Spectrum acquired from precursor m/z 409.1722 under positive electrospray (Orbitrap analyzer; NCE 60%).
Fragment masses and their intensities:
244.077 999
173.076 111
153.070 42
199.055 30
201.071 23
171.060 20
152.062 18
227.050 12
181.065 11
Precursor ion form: [M+H]+. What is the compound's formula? C24H22F2N2O2. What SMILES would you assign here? NC(=O)c1ccc(Oc2ccc(CN3CCCC3c3cccc(F)c3)cc2)c(F)c1.
